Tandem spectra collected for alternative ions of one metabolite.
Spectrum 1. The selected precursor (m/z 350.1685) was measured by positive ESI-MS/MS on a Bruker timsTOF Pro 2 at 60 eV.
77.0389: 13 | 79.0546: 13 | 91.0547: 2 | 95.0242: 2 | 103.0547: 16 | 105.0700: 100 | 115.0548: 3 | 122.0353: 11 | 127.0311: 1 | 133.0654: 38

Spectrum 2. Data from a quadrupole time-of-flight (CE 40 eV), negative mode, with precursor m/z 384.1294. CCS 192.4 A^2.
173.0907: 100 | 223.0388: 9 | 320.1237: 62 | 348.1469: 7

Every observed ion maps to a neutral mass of 349.1612 from 350.1685 as [M+H]+; 349.1600 from 384.1294 as [M+Cl]-.
{"formula": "C18H21F2N3O2", "fragments": "from the [M+H]+ precursor, 105.0700 C8H9+, 103.0547 C8H7+, 79.0546 C6H7+, 77.0389 C6H5+", "smiles": "CC(C)Cn1ncc(C(=O)NC2CCOc3ccccc32)c1C(F)F", "name": "5-(difluoromethyl)-N-(3,4-dihydro-2H-1-benzopyran-4-yl)-1-(2-methylpropyl)-1H-pyrazole-4-carboxamide"}
